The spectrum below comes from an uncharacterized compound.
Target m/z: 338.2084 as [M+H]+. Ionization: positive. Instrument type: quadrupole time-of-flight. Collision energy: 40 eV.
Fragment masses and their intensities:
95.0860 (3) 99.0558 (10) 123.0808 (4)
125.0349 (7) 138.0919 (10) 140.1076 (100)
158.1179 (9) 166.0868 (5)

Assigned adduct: [M+H]+. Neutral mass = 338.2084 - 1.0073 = 337.2011 Da.
Formula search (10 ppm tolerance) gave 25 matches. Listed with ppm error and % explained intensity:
C10H27N9O2S +0.8 ppm, 92%
C17H27N3O4 +2.9 ppm, 100%
C11H28N7O3P +5.9 ppm, 92%
In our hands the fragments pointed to C17H27N3O4: +2.9 ppm, RDBE 6.
So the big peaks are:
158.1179 C8H16NO2+, loss of C9H12N2O2
140.1076 C8H14NO+, loss of C9H14N2O3
138.0919 C8H12NO+, loss of C9H16N2O3
125.0349 C5H5N2O2+, loss of C12H23NO2
99.0558 C4H7N2O+, loss of C13H21NO3
Matched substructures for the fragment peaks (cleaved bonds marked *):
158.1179 *OC(=O)CCC1CCCCN1*
125.0349 *C(=O)Nc1cc(C)on1
99.0558 *Nc1cc(C)on1
Assigned: tert-butyl 3-{1-[(5-methyl-1,2-oxazol-3-yl)carbamoyl]piperidin-2-yl}propanoate / C17H27N3O4 / Cc1cc(NC(=O)N2CCCCC2CCC(=O)OC(C)(C)C)no1
